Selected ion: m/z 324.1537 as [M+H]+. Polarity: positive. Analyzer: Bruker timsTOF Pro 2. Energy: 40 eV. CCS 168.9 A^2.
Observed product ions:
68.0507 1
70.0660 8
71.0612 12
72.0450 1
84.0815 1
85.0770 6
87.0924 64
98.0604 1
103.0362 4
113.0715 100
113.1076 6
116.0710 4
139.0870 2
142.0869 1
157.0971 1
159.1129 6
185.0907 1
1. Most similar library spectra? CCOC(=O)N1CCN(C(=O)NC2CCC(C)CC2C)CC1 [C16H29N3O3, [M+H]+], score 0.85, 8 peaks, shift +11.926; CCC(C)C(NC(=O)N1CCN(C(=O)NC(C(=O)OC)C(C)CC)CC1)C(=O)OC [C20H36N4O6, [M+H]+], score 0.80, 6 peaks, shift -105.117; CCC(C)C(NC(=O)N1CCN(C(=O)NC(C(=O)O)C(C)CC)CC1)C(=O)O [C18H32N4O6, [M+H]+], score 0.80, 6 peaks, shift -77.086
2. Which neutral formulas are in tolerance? C14H24F2NO3P (+0.7 ppm), C13H20F3N3O3 (+2.3 ppm), C11H25N5O2S2 (+4.5 ppm); 36 CHNOPSFCl formulas within 10 ppm
3. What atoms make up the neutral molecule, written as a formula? C13H20F3N3O3
4. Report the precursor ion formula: C13H21F3N3O3+
5. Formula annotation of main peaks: 113.0715 C5H9N2O+; 87.0924 C4H11N2+; 71.0612 C3H7N2+
6. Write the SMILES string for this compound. CC(O)C(=O)N1CCN(C(=O)NC(C2CC2)C(F)(F)F)CC1
